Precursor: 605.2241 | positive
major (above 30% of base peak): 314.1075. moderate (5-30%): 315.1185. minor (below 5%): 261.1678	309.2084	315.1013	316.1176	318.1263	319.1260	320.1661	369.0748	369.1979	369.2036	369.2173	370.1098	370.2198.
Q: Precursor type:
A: [2M+Na]+
Q: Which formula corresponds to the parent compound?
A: C15H15F2N3O
Q: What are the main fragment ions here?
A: 314.1075 C15H15F2N3NaO+
Q: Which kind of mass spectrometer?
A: Bruker timsTOF Pro 2
Q: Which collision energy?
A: 40 eV
Q: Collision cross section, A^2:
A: 243.4
